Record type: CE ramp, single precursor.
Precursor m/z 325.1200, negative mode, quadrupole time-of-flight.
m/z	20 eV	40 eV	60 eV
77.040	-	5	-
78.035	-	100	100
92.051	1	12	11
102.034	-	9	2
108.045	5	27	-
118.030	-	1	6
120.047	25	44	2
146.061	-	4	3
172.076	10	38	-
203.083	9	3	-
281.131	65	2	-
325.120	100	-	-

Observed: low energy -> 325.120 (C18H17N2O4-) base peak; high energy -> 78.035 (C5H4N-) base peak.
adduct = [M-H]-
formula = C18H18N2O4
smiles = O=C(O)c1cccc(C(=O)NC2CCCOC2c2ccncc2)c1
